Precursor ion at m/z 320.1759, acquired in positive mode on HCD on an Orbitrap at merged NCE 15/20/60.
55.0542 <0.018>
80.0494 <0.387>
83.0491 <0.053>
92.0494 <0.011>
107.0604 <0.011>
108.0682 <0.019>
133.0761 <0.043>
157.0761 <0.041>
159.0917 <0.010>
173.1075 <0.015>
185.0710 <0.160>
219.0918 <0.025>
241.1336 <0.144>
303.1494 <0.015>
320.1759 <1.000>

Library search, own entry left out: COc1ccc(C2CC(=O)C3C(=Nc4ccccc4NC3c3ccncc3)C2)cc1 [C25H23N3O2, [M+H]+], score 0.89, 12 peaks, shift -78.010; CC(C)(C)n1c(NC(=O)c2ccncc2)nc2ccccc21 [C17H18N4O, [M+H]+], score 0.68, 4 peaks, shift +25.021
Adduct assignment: [M+H]+
What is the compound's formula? C20H21N3O
Key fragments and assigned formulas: 241.1336 C15H17N2O+; 185.0710 C11H9N2O+; 80.0494 C5H6N+
rdbe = 12
Molecular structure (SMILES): CC1(C)CC(=O)C2=C(C1)Nc1ccccc1NC2c1ccccn1
